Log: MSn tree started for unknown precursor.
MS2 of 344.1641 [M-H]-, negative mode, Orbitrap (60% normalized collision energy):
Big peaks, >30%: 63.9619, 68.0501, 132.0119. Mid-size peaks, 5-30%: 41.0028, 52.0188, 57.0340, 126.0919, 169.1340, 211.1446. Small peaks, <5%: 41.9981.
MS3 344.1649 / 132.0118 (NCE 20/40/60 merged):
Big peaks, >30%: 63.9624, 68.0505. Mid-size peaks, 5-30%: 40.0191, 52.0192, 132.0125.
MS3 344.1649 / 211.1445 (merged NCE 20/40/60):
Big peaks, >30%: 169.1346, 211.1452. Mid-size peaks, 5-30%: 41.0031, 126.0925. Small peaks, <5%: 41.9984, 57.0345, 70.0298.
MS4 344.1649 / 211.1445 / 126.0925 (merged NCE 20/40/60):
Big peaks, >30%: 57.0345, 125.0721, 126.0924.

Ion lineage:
C15H26N3O4S-, minus C11H20N2O2 gives C4H6NO2S-
C15H26N3O4S-, minus C4H7NO2S gives C11H19N2O2-, minus C4H7NO gives C7H12NO-
{"formula": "C15H27N3O4S", "smiles": "CC(C)N1C(=O)CN(C(=O)CC2(C)CCS(=O)(=O)N2)CC1(C)C"}
